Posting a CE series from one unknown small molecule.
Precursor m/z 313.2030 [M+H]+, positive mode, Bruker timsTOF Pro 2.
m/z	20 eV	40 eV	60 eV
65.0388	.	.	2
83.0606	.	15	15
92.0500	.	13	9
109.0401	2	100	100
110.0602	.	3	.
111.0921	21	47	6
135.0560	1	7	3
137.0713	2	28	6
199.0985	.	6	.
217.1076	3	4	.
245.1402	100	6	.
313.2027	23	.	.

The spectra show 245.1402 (C13H17N4O+) as the strongest signal at low energy, with 109.0401 (C5H5N2O+) taking its place at high energy.
FRAGMENTS: 245.1402 C13H17N4O+, 137.0713 C7H9N2O+, 111.0921 C6H11N2+, 109.0401 C5H5N2O+, 92.0500 C6H6N+, 83.0606 C4H7N2+
FORMULA: C18H24N4O
SMILES: CCn1nc(C)cc1C(=O)Nc1cccc(NC2CCCC2)c1
